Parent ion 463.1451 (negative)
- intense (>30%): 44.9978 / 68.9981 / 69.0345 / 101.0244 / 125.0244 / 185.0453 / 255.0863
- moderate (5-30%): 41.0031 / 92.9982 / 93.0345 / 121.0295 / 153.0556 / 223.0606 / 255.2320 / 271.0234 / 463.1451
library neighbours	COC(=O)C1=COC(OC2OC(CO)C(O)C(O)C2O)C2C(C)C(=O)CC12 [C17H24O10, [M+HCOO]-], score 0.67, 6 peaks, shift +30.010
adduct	[M+HCOO]-
formula	C18H26O11
fragments	255.0863 C12H15O6-, 185.0453 C8H9O5-, 125.0244 C6H5O3-, 101.0244 C4H5O3-, 92.9982 C5HO2-, 69.0345 C4H5O-, 68.9981 C3HO2-, 44.9978 CHO2-
smiles	CC=C1C(OC2OC(CO)C(O)C(O)C2O)OC=C(C(=O)OC)C1CC(=O)OC
name	oleoside dimethyl ester
reported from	Fraxinus excelsior, Ligustrum lucidum, Olea europaea, Jasminum polyanthum and others
instrument	Orbitrap ID-X, MSn scans merged into one pseudo-MS2
collision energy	stepped or merged NCE 15/20/40/60
